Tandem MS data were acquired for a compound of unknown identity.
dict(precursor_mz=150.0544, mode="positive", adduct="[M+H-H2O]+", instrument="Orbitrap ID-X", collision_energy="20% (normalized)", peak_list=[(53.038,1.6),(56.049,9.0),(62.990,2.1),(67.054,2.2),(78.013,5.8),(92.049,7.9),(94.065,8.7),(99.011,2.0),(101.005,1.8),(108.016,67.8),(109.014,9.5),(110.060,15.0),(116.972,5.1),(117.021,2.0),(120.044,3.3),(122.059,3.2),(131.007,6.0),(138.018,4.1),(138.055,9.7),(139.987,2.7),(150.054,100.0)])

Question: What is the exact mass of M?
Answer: 167.0582
Question: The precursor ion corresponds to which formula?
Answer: C8H8NO2+
Question: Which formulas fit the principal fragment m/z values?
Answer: 138.055 C7H8NO2+; 122.059 C7H8NO+; 120.044 C7H6NO+; 110.060 C6H8NO+; 94.065 C6H8N+; 92.049 C6H6N+
Question: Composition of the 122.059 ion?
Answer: C7H8NO+
Question: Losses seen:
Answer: CO (carbon monoxide) to 122.059; CH2O (formaldehyde) to 120.044
Question: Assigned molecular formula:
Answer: C8H9NO3
Question: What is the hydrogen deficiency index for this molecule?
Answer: 5
Question: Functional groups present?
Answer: carboxylic acid; pyridine
Question: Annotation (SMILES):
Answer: Cc1ccc(C(=O)O)c(=O)n1C
